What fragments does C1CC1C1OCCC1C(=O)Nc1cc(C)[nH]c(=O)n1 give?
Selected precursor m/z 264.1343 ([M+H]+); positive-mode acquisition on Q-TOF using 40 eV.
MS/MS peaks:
   Product m/z       Relative
-----------------------------
        67.030              5
        81.070              4
        91.055              5
        97.065              5
       108.056             22
       109.040             30
       126.066             20
       152.046            100
